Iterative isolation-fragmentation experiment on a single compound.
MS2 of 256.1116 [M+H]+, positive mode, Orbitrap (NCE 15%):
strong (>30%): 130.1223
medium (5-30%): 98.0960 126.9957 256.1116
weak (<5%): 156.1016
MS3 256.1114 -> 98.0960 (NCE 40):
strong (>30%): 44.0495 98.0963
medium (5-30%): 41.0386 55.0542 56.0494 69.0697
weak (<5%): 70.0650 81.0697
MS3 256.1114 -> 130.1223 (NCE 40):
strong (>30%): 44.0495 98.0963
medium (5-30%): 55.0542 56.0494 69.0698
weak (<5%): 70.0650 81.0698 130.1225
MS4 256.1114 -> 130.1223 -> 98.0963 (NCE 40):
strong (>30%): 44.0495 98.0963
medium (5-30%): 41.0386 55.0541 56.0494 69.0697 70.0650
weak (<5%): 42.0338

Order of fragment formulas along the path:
C11H18N3O2S+ -(C5H6N2O2S)-> C6H12N+
C11H18N3O2S+ -(C4H2N2OS)-> C7H16NO+ -(CH4O)-> C6H12N+
MolecularFormula: C11H17N3O2S
Best-matching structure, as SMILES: COC1CCCN(C(=O)Nc2nccs2)CC1
